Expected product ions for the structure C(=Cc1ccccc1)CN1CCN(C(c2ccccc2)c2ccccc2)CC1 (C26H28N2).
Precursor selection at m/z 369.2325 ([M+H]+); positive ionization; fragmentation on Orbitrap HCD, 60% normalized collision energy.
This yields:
strong (>30%): 167.0858 [C13H11+]
medium (5-30%): 152.0622 165.0701 [C13H9+] 166.0780 [C13H10+]
weak (<5%): 117.0698 [C9H9+]
